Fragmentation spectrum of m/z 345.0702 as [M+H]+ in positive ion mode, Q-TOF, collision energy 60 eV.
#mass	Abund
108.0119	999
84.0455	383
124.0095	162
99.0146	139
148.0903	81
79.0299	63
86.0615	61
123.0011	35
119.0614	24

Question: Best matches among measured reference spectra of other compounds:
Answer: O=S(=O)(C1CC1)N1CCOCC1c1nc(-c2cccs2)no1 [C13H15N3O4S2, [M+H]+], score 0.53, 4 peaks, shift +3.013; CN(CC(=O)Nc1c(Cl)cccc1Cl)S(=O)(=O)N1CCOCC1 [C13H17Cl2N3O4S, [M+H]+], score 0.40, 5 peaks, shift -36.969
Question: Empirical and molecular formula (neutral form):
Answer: C12H16N4O4S2
Question: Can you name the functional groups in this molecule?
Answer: sulfonamide, morpholine, thiophene
Question: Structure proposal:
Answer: CN(C)S(=O)(=O)N1CCOCC1c1nc(-c2cccs2)no1
